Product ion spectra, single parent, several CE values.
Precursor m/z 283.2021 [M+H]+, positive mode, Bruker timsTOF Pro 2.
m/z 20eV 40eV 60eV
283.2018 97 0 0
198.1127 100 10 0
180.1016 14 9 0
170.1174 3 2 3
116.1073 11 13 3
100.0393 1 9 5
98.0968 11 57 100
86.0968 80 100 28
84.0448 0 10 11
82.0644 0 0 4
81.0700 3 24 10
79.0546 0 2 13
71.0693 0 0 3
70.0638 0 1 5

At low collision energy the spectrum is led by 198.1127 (C10H16NO3+); at high energy, 98.0968 (C6H12N+) takes over.
{"fragments": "198.1127 C10H16NO3+, 180.1016 C10H14NO2+, 116.1073 C6H14NO+, 98.0968 C6H12N+, 86.0968 C5H12N+, 84.0448 C4H6NO+, 81.0700 C6H9+, 79.0546 C6H7+", "formula": "C15H26N2O3", "smiles": "CC(C)CN1CC(C(=O)N2CCCC(O)C2C)CC1=O"}
